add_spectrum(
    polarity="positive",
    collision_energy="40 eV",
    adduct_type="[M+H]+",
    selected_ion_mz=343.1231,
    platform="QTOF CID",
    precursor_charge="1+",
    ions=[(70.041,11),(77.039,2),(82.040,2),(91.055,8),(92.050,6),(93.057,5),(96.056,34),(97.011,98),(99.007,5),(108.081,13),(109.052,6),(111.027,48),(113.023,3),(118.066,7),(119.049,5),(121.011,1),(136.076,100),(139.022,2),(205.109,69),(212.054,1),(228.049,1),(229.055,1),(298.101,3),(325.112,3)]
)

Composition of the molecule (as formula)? C17H18N4O2S. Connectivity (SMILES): O=C(CCc1ccsc1)Nc1cccc(OCCn2cncn2)c1. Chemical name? 3-(thiophen-3-yl)-N-{3-[2-(1H-1,2,4-triazol-1-yl)ethoxy]phenyl}propanamide.
